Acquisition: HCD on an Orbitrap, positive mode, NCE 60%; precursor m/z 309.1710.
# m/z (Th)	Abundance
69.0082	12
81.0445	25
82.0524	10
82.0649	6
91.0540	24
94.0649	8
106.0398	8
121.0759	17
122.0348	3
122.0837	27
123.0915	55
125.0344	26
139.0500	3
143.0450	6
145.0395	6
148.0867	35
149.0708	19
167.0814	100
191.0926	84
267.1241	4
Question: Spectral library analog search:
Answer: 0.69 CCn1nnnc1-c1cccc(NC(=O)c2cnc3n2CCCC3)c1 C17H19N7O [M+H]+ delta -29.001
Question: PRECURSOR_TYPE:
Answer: [M+H]+
Question: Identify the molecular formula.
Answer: C18H20N4O
Question: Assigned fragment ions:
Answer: 191.0926 C9H11N4O+; 123.0915 C7H11N2+; 122.0837 C7H10N2+; 121.0759 C7H9N2+; 91.0540 C7H7+; 82.0524 C4H6N2+; 81.0445 C4H5N2+; 69.0082 C2HN2O+
Question: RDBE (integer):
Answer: 11
Question: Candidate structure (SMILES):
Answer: CC(Cc1noc(-c2cnc3n2CCCC3)n1)c1ccccc1
